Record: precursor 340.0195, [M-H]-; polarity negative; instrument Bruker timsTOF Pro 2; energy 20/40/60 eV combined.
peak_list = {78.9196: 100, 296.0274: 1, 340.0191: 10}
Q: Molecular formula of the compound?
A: C14H16BrNO4
Q: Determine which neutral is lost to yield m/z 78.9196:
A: C14H15NO4
Q: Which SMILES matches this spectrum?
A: Cc1c(NC(=O)CC2CCCO2)cc(Br)cc1C(=O)O
